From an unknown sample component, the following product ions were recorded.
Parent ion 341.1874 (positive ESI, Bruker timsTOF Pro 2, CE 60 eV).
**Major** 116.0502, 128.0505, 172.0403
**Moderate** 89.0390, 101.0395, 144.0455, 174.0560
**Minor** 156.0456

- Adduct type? [M+H]+
- formula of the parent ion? C20H25N2O3+
- Exercise: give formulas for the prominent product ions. 172.0403 C10H6NO2+; 128.0505 C9H6N+; 116.0502 C8H6N+
- Give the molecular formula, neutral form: C20H24N2O3
- Propose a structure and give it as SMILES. CCCOc1nc2ccccc2cc1C(=O)N1CCC2OCCC2C1
